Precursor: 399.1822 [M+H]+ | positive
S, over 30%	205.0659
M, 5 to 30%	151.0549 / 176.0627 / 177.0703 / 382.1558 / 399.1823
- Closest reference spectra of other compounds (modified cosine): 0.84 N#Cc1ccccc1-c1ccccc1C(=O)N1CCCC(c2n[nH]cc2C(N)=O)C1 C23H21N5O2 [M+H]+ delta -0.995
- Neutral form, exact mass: 398.1743
- Molecular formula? C24H22N4O2
- Calculate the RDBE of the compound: 16
- What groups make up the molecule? amide, benzene ring, piperidine, pyrazole, alkyne
- Which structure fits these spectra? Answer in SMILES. NC(=O)c1cc(C2CCCN(C(=O)c3ccc(C#Cc4ccccc4)cc3)C2)n[nH]1
- Instrument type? Bruker timsTOF Pro 2
- Which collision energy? 20/40/60 eV combined
- CCS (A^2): 212.8
